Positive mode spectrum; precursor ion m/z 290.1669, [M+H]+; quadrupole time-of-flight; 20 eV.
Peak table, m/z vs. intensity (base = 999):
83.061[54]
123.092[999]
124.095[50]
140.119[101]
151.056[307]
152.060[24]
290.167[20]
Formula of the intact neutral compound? C16H20FN3O. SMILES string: CCC(NC1CCOc2ccc(F)cc21)c1nccn1C.
